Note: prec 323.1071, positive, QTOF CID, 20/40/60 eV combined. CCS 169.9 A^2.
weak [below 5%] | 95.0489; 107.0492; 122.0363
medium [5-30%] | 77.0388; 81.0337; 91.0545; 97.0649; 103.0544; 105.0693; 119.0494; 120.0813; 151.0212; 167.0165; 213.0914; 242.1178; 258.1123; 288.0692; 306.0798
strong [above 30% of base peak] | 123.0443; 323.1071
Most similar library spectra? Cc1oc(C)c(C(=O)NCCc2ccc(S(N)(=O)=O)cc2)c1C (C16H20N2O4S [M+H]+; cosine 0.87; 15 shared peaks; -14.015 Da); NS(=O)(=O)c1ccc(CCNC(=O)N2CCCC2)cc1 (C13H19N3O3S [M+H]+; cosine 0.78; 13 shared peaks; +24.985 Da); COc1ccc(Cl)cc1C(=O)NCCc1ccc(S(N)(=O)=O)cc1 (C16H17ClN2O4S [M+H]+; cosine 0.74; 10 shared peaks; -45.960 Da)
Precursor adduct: [M+H]+
Molecular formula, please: C15H18N2O4S
What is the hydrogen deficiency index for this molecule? 8
SMILES: Cc1cc(C(=O)NCCc2ccc(S(N)(=O)=O)cc2)c(C)o1
